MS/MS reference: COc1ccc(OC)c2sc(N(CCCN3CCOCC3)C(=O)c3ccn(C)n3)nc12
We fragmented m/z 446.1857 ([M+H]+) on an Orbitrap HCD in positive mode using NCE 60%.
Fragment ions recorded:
strong (>30%): 109.0392 [C5H5N2O+]
medium (5-30%): 100.0753 [C5H10NO+] 127.0497 128.1066 [C7H14NO+]
weak (<5%): 126.0909 [C7H12NO+] 221.0378 [C10H9N2O2S+] 329.0699 [C15H13N4O3S+]
